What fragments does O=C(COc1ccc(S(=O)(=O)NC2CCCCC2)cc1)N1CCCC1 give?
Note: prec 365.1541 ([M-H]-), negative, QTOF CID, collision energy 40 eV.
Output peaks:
dominant, > 30 %: 119.0505 [C8H7O-] 189.1154 | intermediate, 5–30 %: 63.9624 [O2S-] 108.0206 146.0611 [C9H8NO-] 155.9891 160.0423 [C6H10NO2S-] 162.1040
Ion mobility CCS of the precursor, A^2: 193.6
